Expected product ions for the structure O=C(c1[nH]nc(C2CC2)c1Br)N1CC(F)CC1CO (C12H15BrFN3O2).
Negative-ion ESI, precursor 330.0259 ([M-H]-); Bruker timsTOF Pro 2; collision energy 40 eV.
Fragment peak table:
(78.9195 82), (117.9296 31), (184.9719 100), (228.9631 9), (280.0089 7), (310.0215 6)
Ion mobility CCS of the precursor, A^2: 166.6
